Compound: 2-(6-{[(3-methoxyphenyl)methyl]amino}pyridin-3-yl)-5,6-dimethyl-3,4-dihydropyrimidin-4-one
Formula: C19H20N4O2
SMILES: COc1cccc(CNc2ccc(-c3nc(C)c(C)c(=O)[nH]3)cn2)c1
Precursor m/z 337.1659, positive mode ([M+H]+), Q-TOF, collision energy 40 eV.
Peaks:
[77.0396:5];[91.0548:18];[106.0419:2];[121.0654:100]
